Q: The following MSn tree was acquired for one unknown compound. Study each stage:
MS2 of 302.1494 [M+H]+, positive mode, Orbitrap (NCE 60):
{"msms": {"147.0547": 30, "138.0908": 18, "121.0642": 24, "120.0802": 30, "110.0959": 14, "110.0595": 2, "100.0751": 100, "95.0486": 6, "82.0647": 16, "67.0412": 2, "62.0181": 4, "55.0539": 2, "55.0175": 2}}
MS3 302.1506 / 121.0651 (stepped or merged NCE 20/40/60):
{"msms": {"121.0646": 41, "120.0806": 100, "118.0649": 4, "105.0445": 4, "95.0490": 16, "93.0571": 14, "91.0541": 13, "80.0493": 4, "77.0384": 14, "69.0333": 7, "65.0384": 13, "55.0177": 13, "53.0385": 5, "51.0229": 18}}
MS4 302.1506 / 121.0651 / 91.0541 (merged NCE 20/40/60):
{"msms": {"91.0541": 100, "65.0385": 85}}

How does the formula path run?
C16H20N3O3+, minus C8H11N3O2 gives C8H9O+, minus CH2O gives C7H7+
Molecular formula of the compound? C16H19N3O3
Compound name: Febrifugine
Inferred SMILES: O=C(CC1NCCCC1O)Cn1cnc2ccccc2c1=O
